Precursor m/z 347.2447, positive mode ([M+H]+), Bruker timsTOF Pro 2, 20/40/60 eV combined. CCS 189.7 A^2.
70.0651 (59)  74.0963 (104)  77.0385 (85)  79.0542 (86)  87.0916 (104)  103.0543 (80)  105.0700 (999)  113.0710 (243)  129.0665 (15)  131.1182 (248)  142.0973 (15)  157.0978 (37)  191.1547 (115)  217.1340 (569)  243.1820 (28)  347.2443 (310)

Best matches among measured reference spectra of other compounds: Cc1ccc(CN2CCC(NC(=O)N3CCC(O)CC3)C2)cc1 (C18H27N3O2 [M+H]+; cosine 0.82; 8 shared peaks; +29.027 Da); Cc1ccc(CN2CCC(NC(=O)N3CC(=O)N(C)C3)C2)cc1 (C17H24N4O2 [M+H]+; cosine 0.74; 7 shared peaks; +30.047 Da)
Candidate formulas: C19H30N4O2 (+1.6 ppm), C16H31FN4O3 (-1.7 ppm), C19H38OS2 (+2.9 ppm); 17 CHNOPSFCl formulas within 10 ppm
Which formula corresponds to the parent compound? C19H30N4O2
Which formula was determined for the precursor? C19H31N4O2+
What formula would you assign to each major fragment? 217.1340 C13H17N2O+, 131.1182 C6H15N2O+, 105.0700 C8H9+
Which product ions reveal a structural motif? 77.0385 = phenyl; 70.0651 = pyrrolinium (proline/pyrrolidine immonium)
Structure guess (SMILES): CCN(CC)C(=O)CNC(=O)NC1CCN(C(C)c2ccccc2)C1
Name: N,N-diethyl-2-({[1-(1-phenylethyl)pyrrolidin-3-yl]carbamoyl}amino)acetamide
